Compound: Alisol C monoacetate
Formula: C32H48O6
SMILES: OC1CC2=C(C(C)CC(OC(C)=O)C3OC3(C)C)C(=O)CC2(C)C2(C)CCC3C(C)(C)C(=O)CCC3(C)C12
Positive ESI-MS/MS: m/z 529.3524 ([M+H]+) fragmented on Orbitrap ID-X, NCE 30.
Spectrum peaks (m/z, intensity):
+++ (above 30% of base peak): m/z 415.2840 451.3198
++ (5-30%): m/z 217.1578 227.1422 413.2676 433.3090 469.3305 529.3511
